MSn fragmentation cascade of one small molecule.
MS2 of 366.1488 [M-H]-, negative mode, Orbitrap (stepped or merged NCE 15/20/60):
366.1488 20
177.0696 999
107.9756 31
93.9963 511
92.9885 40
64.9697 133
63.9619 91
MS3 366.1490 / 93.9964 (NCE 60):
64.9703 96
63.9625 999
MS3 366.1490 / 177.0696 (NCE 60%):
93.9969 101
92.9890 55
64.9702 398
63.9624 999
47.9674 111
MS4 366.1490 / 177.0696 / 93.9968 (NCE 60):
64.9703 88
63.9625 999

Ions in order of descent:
C17H24N3O4S-, minus C16H20N2O2 gives CH4NO2S-
C17H24N3O4S-, minus C11H11NO2 gives C6H13N2O2S-, minus C5H9N gives CH4NO2S-
Question: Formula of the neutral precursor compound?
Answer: C17H25N3O4S
Question: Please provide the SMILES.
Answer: CNS(=O)(=O)C1CCN(C(=O)NC2COc3c(C)cccc3C2)CC1
